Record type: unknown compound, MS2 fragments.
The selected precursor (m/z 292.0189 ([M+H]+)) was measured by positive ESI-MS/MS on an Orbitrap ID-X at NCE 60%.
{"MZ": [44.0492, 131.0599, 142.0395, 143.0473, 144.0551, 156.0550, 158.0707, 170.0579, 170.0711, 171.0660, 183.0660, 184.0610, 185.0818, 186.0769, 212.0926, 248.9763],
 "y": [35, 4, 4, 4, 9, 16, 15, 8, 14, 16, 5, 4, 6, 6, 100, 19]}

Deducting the [M+H]+ adduct from the precursor gives 292.0189 - 1.0073 = 291.0116 Da.
The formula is C11H10BrN5 (-1.1 ppm, RDBE 9).
Interpretation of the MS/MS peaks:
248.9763 C9H6BrN4+, loss of C2H5N
212.0926 C11H10N5+, loss of hydrogen bromide (BrH)
171.0660 C9H7N4+, loss of C2H4BrN
144.0551 C8H6N3+, loss of C3H5BrN2
44.0492 C2H6N+, loss of C9H5BrN4
Likely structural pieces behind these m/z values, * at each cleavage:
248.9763 *N=C(*)Nc1ccc2nccnc2c1Br
212.0926 *c1c(NC2=NCCN2)ccc2nccnc12
144.0551 *Nc1ccc2nccnc2c1*
Everything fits brimonidine, C11H10BrN5, SMILES Brc1c(NC2=NCCN2)ccc2nccnc12.
Compound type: Benzodiazines
